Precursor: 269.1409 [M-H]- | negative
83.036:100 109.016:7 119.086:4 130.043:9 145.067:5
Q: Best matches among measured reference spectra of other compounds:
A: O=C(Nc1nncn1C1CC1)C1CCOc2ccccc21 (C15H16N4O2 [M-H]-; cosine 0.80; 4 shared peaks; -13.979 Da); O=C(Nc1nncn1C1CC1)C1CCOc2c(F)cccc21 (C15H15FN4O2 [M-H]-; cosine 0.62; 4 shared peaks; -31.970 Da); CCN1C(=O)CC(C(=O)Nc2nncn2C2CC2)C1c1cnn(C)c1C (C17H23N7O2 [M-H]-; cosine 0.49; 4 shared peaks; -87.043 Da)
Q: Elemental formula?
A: C15H18N4O
Q: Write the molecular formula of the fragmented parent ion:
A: C15H17N4O-
Q: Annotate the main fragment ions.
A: 145.067 C10H9O-, 119.086 C9H11-, 109.016 C3HN4O-, 83.036 C2H3N4-
Q: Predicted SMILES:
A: Cc1ccc(C)c(CC(=O)Nc2nncn2C2CC2)c1
Q: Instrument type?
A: Bruker timsTOF Pro 2
Q: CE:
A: 60 eV
Q: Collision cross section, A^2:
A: 166.9
